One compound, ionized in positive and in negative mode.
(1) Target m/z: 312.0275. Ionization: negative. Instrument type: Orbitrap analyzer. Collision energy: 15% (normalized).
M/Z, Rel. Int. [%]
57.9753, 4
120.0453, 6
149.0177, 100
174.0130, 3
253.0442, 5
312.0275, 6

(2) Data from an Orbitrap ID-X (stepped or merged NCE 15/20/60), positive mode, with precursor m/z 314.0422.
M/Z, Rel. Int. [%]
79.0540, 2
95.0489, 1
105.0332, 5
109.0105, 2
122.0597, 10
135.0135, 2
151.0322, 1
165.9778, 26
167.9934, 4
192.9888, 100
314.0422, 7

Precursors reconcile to 313.0348 from 312.0275 as [M-H]-, 313.0349 from 314.0422 as [M+H]+.
FORMULA: C15H11N3OS2
FRAGMENTS: from the [M-H]- precursor, 149.0177 C7H5N2S-, 120.0453 C7H6NO-, 57.9753 CNS-
SMILES: O=C(NC(=S)Nc1nc2ccccc2s1)c1ccccc1
